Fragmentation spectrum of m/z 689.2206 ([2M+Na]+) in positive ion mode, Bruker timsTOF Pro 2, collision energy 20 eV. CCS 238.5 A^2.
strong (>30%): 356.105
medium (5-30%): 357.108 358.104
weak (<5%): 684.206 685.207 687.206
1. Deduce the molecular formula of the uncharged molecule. C16H19N3O3S
